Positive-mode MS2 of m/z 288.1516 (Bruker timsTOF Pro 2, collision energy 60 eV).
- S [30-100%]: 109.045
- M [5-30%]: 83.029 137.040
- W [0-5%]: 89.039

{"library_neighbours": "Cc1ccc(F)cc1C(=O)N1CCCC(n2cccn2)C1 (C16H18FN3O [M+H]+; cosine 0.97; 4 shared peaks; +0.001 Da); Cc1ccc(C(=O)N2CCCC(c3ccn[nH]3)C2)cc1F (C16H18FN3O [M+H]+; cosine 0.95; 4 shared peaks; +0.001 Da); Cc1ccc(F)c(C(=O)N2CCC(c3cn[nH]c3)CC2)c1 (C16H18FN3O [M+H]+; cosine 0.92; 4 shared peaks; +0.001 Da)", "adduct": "[M+H]+", "candidate_formulas": "C8H20ClF2N7 (+2.2 ppm), C16H18FN3O (+3.2 ppm), C10H20F3N3O3 (-4.7 ppm), C11H24F2NO3P (-6.5 ppm); 16 CHNOPSFCl formulas within 10 ppm", "formula": "C16H18FN3O", "diagnostic_ions": "109.045 = fluorobenzyl", "smiles": "Cc1ccc(F)cc1C(=O)N1CCCC(c2ccn[nH]2)C1"}
